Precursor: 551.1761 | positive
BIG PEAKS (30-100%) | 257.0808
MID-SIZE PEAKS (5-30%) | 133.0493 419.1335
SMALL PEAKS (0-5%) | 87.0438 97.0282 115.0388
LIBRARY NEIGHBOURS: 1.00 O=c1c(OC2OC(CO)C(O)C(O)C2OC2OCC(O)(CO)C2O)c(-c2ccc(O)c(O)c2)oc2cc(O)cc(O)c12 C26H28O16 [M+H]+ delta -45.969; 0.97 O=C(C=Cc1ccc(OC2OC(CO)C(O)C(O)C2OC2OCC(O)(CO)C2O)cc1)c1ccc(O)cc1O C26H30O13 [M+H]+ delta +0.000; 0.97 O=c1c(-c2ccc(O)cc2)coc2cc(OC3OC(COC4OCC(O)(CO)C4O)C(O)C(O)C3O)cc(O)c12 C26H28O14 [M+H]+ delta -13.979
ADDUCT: [M+H]+
CANDIDATE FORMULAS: C26H30O13 (+0.3 ppm), C30H28ClF5O2 (-1.8 ppm), C29H34ClF2O2PS (+2.6 ppm); 309 CHNOPSFCl formulas within 5 ppm
FORMULA: C26H30O13
FRAGMENTS: 419.1335 C21H23O9+, 257.0808 C15H13O4+, 133.0493 C5H9O4+
CLASS: Flavonoids
NP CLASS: Shikimates and Phenylpropanoids; Flavonoids; Chalcones
SMILES: c1cc(O)ccc1C=CC(=O)c1ccc(OC2OC(CO)C(O)C(O)C2OC2OCC(O)(CO)C2O)cc1O
NAME: Licraside
INSTRUMENT: Orbitrap ID-X
COLLISION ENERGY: 20% (normalized)
